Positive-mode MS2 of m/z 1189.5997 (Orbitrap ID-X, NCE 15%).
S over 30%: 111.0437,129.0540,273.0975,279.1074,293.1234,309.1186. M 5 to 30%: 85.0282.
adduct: [M+H]+
neutral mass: 1188.5928
formula: C58H92O25
fragments: 309.1186 C12H21O9+, 293.1234 C12H21O8+, 279.1074 C11H19O8+, 273.0975 C12H17O7+, 111.0437 C6H7O2+
class: Prenol lipids
name: ciwujianoside B
smiles: C=C1CCC2(C(=O)OC3OC(COC4OC(CO)C(OC5OC(C)C(O)C(O)C5O)C(O)C4O)C(O)C(O)C3O)CCC3(C)C(=CCC4C5(C)CCC(OC6OCC(O)C(O)C6OC6OC(C)C(O)C(O)C6O)C(C)(C)C5CCC43C)C2C1
